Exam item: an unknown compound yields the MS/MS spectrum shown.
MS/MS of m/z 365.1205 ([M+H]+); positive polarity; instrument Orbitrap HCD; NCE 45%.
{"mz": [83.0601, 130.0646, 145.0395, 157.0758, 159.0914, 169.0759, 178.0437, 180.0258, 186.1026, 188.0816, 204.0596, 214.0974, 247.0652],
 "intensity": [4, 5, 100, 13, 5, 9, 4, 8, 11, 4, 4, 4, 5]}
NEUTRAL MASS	364.1136
PRECURSOR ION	C20H15F2N4O+
FORMULA	C20H14F2N4O
SMILES	O=C(c1cc2c(F)ccc(F)c2[nH]1)N1Cc2cnn(-c3ccccc3)c2C1
